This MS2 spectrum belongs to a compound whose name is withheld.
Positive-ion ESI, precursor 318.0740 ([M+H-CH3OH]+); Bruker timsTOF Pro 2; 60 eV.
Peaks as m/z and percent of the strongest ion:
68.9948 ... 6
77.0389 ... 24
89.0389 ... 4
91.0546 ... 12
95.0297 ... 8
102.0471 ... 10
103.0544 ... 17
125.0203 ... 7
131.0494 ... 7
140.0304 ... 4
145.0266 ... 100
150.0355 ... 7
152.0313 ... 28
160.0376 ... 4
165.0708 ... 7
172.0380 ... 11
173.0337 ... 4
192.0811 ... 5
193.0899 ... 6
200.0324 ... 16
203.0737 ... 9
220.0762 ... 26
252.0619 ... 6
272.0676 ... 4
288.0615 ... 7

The [M+H-CH3OH]+ assignment implies a neutral mass of 318.0740 + 31.0189 = 349.0929 Da.
95 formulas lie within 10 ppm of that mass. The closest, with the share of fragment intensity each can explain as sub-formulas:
C9H16F4N5O3P +0.7 ppm, 98%
C18H14F3NO3 +1.0 ppm, 99%
C12H15F3N5O2P +4.0 ppm, 99%
Fragments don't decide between C18H14F3NO3 and C12H15F3N5O2P here. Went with C18H14F3NO3 (+1.0 ppm, RDBE 11).
Identify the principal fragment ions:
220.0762 C15H10NO+, loss of C2HF3O
145.0266 C7H4F3+, loss of C10H7NO2
103.0544 C8H7+, loss of C9H4F3NO2
91.0546 C7H7+, loss of C10H4F3NO2
77.0389 C6H5+, loss of C11H6F3NO2; phenyl
Annotated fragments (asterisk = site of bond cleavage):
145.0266 *c1ccc(C(F)(F)F)cc1
77.0389 *c1ccc(*)cc1
We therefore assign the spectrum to COCc1c(C(=O)Nc2ccc(C(F)(F)F)cc2)oc2ccccc12, a compound of formula C18H14F3NO3.
